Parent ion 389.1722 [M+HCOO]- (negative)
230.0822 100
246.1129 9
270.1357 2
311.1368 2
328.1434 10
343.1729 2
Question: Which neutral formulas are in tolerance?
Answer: C19H24N2O4 (+1.1 ppm), C16H25FN2O5 (-2.2 ppm), C10H29N6O3PS (-5.7 ppm), C18H27F2O2P (+6.8 ppm); 51 CHNOPSFCl formulas within 10 ppm
Question: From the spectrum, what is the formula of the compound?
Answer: C19H24N2O4
Question: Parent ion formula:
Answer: C20H25N2O6-
Question: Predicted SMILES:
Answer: COc1ccc(NC(=O)C2C3CCCC32)cc1OCC(=O)NC1CC1
Question: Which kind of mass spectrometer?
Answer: Bruker timsTOF Pro 2
Question: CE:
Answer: 40 eV
Question: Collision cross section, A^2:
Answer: 194.6
